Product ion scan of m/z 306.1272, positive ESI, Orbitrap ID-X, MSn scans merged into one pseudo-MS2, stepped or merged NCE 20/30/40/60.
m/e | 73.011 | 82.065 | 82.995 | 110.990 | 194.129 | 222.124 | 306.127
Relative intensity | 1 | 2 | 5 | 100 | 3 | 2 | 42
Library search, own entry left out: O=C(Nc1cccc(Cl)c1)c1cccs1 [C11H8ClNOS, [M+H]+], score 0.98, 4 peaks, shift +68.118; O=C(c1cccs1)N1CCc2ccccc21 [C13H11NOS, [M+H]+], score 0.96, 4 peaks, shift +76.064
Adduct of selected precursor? [M+H]+
Composition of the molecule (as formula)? C15H19N3O2S
Annotate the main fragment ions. 110.990 C5H3OS+; 82.995 C4H3S+
Double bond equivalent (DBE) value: 8
Inferred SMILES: CC(C)c1nnc(C2CCN(C(=O)c3ccsc3)CC2)o1
